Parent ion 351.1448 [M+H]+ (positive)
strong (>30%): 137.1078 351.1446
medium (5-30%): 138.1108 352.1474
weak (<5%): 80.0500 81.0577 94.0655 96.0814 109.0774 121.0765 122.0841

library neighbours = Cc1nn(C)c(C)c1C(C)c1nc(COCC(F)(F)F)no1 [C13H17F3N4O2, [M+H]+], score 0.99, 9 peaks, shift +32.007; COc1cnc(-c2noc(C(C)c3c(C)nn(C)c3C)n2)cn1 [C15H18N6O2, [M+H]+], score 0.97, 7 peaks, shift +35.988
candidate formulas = C19H26O2S2 (+0.3 ppm), C14H18F4N4O2 (+2.7 ppm), C12H24F2O9 (-3.8 ppm), C12H23N4O6P (+5.7 ppm), C20H16F2N4 (+9.2 ppm); 74 CHNOPSFCl formulas within 10 ppm
formula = C14H18F4N4O2
fragments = 137.1078 C8H13N2+
rdbe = 6
smiles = Cc1nn(C)c(C)c1C(C)c1nc(COCC(F)(F)C(F)F)no1
instrument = Bruker timsTOF Pro 2
collision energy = stepped 20/40/60 eV
ccs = 171.3
